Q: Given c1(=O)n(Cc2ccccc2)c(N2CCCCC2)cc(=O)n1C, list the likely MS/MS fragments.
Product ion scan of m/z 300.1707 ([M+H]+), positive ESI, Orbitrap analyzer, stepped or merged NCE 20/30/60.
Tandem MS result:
Strong, > 30 %	91.0540 [C7H7+] 300.1710 [C17H22N3O2+]
Medium, 5–30 %	179.0815 [C9H11N2O2+] 208.1081 [C10H14N3O2+]
Weak, ≤ 5 %	65.0383 [C5H5+] 180.0766 [C8H10N3O2+]
